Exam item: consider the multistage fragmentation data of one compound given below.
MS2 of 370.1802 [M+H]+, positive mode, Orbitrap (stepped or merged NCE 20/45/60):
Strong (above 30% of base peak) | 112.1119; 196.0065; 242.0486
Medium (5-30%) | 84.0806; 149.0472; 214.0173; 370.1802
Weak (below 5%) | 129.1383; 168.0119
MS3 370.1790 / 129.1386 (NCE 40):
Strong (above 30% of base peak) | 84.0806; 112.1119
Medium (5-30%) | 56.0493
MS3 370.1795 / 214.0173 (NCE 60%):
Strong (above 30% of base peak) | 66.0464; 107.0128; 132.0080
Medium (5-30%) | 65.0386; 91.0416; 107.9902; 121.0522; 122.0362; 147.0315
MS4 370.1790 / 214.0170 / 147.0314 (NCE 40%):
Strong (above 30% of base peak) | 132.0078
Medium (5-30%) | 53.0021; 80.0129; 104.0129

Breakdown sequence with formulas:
C17H28N3O4S+, minus C10H11NO4S gives C7H17N2+
C17H28N3O4S+, minus C9H20N2 gives C8H8NO4S+, minus H3O2S gives C8H5NO2+
Which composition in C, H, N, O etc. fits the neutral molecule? C17H27N3O4S. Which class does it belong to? Benzene and substituted derivatives / Benzoic acids and derivatives. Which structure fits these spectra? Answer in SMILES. CCN1CCCC1CNC(=O)c1cc(S(=O)(=O)CC)c(N)cc1OC. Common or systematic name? amisulpride.
